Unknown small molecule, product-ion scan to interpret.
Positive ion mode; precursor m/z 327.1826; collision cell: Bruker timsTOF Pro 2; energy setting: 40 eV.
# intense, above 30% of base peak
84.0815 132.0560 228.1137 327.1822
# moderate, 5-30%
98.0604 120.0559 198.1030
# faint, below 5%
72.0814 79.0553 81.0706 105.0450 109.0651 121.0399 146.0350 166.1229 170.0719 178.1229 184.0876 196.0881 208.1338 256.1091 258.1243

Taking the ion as [M+H]+, the neutral mass is 327.1826 - 1.0073 = 326.1753 Da.
For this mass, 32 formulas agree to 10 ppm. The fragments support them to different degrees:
C16H27N2O3P -1.9 ppm, 100%
C17H27ClN2O2 -2.4 ppm, 100%
C18H22N4O2 +3.2 ppm, 100%
Coverage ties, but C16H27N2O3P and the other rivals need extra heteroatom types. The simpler C18H22N4O2 is right (+3.2 ppm; RDBE 10).
Main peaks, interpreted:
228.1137 C13H14N3O+, loss of C5H9NO
198.1030 C12H12N3+, loss of C6H11NO2
170.0719 C10H8N3+, loss of C8H15NO2
132.0560 C7H6N3+, loss of C11H17NO2
120.0559 C6H6N3+, loss of C12H17NO2
98.0604 C5H8NO+, loss of C13H15N3O
84.0815 C5H10N+, loss of C13H13N3O2
For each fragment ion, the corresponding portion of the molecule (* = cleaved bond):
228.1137 *C12CCOCC1CN(c1ccncc1C#N)C2
120.0559 *N(*)c1ccncc1C#N
98.0604 *C(=O)N1CCCC1
Taken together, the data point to N#Cc1cnccc1N1CC2COCCC2(C(=O)N2CCCC2)C1 (C18H22N4O2).
